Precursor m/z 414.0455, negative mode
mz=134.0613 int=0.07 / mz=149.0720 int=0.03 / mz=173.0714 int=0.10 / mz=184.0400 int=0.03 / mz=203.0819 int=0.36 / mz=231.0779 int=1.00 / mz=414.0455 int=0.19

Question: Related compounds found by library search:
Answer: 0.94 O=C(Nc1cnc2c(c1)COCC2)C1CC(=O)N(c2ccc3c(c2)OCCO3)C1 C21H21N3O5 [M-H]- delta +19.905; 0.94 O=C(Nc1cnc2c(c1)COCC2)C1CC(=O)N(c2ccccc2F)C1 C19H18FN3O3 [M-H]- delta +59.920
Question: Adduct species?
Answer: [M-H]-
Question: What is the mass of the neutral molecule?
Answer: 415.0532
Question: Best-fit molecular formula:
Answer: C19H18BrN3O3
Question: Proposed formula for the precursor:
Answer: C19H17BrN3O3-
Question: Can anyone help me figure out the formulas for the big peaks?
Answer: 231.0779 C12H11N2O3-; 203.0819 C11H11N2O2-; 184.0400 C11H6NO2-; 173.0714 C10H9N2O-; 134.0613 C8H8NO-
Question: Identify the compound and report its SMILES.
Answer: O=C(Nc1cnc2c(c1)COCC2)C1CC(=O)N(c2cccc(Br)c2)C1
Question: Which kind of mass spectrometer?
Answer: Bruker timsTOF Pro 2
Question: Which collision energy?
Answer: stepped 20/40/60 eV
Question: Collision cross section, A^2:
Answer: 208.6
